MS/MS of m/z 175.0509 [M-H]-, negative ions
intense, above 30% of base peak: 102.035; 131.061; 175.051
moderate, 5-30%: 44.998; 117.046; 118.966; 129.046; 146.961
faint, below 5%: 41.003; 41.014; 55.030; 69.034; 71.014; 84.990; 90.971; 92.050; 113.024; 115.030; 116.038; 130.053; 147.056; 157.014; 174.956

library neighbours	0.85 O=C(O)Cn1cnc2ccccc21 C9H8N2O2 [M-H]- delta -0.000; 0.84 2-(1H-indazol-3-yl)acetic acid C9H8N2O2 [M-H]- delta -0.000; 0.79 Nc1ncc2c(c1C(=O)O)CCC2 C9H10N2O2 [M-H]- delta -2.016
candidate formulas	C9H8N2O2 (-2.3 ppm), C4H9ClN6 (+2.6 ppm)
formula	C9H8N2O2
rdbe	7
smiles	Cn1cnc2cccc(C(=O)O)c21
instrument	Orbitrap ID-X, MSn scans merged into one pseudo-MS2
collision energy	stepped or merged NCE 15/20/40/60
